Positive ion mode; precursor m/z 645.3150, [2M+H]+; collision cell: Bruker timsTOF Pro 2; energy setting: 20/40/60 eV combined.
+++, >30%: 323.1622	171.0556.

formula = C17H18N6O
smiles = CCc1nnc2n1CCN(C(=O)c1ccccc1-n1cccn1)C2
